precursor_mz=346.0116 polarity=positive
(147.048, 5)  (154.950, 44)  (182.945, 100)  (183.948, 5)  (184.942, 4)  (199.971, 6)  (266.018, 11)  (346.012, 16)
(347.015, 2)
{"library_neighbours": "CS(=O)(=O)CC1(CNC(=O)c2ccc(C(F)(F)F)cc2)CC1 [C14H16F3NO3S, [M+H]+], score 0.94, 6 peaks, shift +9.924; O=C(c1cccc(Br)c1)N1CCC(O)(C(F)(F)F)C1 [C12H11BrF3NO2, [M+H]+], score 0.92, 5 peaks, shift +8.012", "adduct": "[M+H]+", "formula": "C13H16BrNO3S", "fragments": "266.018 C12H13BrNO+, 199.971 C7H7BrNO+, 182.945 C7H4BrO+, 154.950 C6H4Br+, 147.048 C6H11O2S+", "smiles": "CS(=O)(=O)CC1(CNC(=O)c2ccc(Br)cc2)CC1", "instrument": "Bruker timsTOF Pro 2", "collision_energy": "20/40/60 eV combined", "ccs": "168.8"}
